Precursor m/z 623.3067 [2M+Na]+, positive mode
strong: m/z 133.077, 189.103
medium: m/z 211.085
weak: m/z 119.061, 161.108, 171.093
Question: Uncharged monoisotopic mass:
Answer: 300.1586
Question: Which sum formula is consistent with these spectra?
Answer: C16H20N4O2
Question: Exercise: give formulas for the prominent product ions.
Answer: 211.085 C11H12N2NaO+, 189.103 C11H13N2O+, 133.077 C8H9N2+
Question: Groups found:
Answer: lactam, aniline nitrogen, benzene ring
Question: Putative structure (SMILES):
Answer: CCCc1nc(CN2CC(C)C(=O)Nc3ccccc32)no1
Question: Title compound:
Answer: 3-methyl-5-[(5-propyl-1,2,4-oxadiazol-3-yl)methyl]-2,3,4,5-tetrahydro-1H-1,5-benzodiazepin-2-one
Question: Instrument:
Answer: Bruker timsTOF Pro 2
Question: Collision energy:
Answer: 60 eV
Question: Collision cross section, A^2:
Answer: 236.9
